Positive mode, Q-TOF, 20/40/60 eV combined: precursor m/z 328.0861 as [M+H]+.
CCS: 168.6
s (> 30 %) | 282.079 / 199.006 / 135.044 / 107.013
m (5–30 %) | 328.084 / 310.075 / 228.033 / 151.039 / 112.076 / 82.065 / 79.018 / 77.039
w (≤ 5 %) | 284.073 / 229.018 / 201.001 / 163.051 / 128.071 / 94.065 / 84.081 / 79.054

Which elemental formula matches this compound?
C14H17NO6S
Peak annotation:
310.075 C14H16NO5S+; 282.079 C13H16NO4S+; 228.033 C9H10NO4S+; 199.006 C8H7O4S+; 135.044 C8H7O2+; 112.076 C6H10NO+; 107.013 C6H3O2+; 82.065 C5H8N+
RDBE:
7
Translate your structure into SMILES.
O=C(O)C1CCN(S(=O)(=O)c2ccc3c(c2)OCCO3)CC1
Assigned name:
1-(2,3-dihydro-1,4-benzodioxine-6-sulfonyl)piperidine-4-carboxylic acid
